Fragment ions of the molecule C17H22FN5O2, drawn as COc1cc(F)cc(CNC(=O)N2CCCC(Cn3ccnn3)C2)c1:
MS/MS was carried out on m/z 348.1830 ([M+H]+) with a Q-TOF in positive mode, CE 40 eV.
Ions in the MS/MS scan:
# M/Z	abundance %
69.0705	4.5
70.0400	9.6
79.0544	8.9
81.0699	19.0
82.0398	4.6
96.0809	9.9
97.0396	4.1
98.0967	60.9
111.0557	13.5
139.0559	26.3
167.1299	12.6
193.1091	100.0
Ion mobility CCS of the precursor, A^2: 181.4
